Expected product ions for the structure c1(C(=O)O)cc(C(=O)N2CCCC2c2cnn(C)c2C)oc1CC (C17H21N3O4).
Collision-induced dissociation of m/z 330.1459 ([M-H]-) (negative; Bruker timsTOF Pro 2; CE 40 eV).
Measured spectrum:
286.156 276
271.130 27
258.161 75
230.132 37
218.094 346
203.069 21
190.098 150
190.085 25
188.083 21
164.119 25
162.103 291
151.063 69
138.056 988
136.088 43
123.069 27
123.032 55
122.024 23
95.062 999
93.036 380
78.011 61
Ion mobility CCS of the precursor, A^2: 180.9
